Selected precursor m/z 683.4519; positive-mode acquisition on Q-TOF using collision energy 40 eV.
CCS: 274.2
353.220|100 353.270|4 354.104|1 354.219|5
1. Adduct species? [2M+Na]+
2. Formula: C20H30N2O2
3. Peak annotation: 353.220 C20H30N2NaO2+
